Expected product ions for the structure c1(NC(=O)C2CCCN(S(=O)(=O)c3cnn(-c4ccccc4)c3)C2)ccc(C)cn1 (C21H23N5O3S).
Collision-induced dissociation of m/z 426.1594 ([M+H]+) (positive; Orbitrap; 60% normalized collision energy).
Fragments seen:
30-100%	104.0493, 109.0758 [C6H9N2+], 115.0541, 207.0223 [C9H7N2O2S+]
5-30%	82.0650 [C5H8N+], 110.0599 [C6H8NO+], 121.0759 [C7H9N2+], 143.0603 [C9H7N2+], 159.0552 [C9H7N2O+], 200.1182 [C12H14N3+]
0-5%	65.0384 [C5H5+], 83.0728 [C5H9N+], 84.0806 [C5H10N+], 95.0490 [C6H7O+], 202.1340 [C12H16N3+], 238.1341
